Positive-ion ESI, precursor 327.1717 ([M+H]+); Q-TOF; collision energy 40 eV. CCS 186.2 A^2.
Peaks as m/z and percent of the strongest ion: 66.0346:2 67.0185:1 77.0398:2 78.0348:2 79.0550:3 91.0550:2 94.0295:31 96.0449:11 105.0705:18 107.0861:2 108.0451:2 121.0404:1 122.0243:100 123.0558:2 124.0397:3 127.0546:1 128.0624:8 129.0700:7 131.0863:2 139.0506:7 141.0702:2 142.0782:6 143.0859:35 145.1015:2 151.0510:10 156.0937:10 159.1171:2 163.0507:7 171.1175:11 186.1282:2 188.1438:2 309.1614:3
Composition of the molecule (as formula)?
C19H22N2O3
Substructures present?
amide, alcohol, benzene ring, pyridine, piperidine
Tentative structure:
c1cc(C(=O)N2CCC(O)(Cc3cccc(C)c3)CC2)cc(=O)[nH]1
